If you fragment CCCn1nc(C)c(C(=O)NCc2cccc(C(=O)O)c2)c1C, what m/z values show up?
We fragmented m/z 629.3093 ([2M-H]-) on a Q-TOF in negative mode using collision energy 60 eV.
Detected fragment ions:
**LOW ABUNDANCE (0-5%)** 95.061 [C5H7N2-] 132.046 [C8H6NO-] 180.115 [C9H14N3O-]
**LESS ABUNDANT (5-30%)** 104.050 [C7H6N-] 228.115 [C13H14N3O-]
**ABUNDANT (30-100%)** 137.109 [C8H13N2-] 270.161 [C16H20N3O-] 314.151 [C17H20N3O3-]
Collision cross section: 249.4
